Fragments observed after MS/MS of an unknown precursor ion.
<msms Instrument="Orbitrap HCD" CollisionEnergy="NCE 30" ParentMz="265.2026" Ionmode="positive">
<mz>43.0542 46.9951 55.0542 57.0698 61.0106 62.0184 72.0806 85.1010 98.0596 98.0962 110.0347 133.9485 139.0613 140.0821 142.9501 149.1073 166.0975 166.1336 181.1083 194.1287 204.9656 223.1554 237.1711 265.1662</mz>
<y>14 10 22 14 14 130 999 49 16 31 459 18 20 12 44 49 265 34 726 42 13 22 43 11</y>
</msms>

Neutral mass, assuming [M+H]+: 265.2026 - 1.0073 = 264.1953 Da.
2 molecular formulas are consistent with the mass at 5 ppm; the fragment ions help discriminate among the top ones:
C14H24N4O +1.2 ppm, 92%
C11H25FN4O2 -3.1 ppm, 37%
Best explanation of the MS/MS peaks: C14H24N4O (+1.2 ppm, RDBE 5).
Here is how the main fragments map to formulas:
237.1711 C12H21N4O+, loss of ethylene (C2H4)
194.1287 C10H16N3O+, loss of C4H9N
181.1083 C8H13N4O+, loss of C6H12
149.1073 C9H13N2+, loss of C5H12N2O
110.0347 C4H4N3O+, loss of C10H21N
85.1010 C6H13+, loss of C8H12N4O
72.0806 C4H10N+, loss of C10H15N3O
Verdict: CC(C)CC(C)n1nccc1NC(=O)N1CC(C)C1 (formula C14H24N4O).
